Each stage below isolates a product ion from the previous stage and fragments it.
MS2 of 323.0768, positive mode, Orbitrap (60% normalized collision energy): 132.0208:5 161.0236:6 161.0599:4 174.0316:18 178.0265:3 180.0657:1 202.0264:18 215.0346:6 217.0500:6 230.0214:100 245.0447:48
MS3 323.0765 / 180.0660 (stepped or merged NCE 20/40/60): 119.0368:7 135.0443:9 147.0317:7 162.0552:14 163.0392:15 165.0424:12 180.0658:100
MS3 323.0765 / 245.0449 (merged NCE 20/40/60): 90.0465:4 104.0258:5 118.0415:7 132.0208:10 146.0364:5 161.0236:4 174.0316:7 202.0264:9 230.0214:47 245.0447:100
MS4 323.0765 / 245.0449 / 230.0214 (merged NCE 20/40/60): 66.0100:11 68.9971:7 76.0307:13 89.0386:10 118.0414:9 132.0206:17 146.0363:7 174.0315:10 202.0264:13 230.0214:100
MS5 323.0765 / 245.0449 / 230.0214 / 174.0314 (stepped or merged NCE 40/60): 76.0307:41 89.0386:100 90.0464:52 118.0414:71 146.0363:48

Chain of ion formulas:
C15H15O8+, minus C2H6O3 gives C13H9O5+, minus CH3 gives C12H6O5+, minus C2O2 gives C10H6O3+
Question: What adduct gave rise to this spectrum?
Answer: [M+H]+
Question: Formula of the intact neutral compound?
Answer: C15H14O8
Question: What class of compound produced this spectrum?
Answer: Organoheterocyclic compounds > Benzopyrans > 1-benzopyrans
Question: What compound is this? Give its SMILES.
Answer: COC(=O)c1c(O)c(O)cc2oc3c(c(=O)c12)COC(C)(O)C3
